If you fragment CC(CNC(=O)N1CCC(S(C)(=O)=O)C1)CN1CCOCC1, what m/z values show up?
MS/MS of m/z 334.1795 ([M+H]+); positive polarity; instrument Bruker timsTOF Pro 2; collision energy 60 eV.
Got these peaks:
strong (>30%): 96.0449 [C5H6NO+] 100.0758 [C5H10NO+] 127.0870 [C6H11N2O+] 176.0380 [C6H10NO3S+] 185.1294 [C9H17N2O2+]
medium (5-30%): 81.0006 [CH5O2S+] 85.0397 [C3H5N2O+] 88.0759 [C4H10NO+] 133.0322 [C5H9O2S+] 142.1228 [C8H16NO+] 150.0589 [C5H12NO2S+] 167.1185 [C9H15N2O+]
weak (<5%): 69.0333 [C4H5O+] 70.0656 [C4H8N+] 78.0343 [C5H4N+] 78.9845 [CH3O2S+] 98.0596 [C5H8NO+] 102.0917 [C5H12NO+] 140.1074 [C8H14NO+] 141.1037 [C7H13N2O+]
Ion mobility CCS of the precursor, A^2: 169.2
